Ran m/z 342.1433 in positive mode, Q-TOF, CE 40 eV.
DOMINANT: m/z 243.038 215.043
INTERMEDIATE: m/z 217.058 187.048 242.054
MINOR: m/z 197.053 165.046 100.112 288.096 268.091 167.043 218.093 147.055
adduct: [M+H]+
formula: C16H18F3N3O2
smiles: CCN(CC1CC1)C(=O)c1ccc2[nH]c(=O)n(CC(F)(F)F)c2c1
name: N-(cyclopropylmethyl)-N-ethyl-2-oxo-3-(2,2,2-trifluoroethyl)-2,3-dihydro-1H-1,3-benzodiazole-5-carboxamide
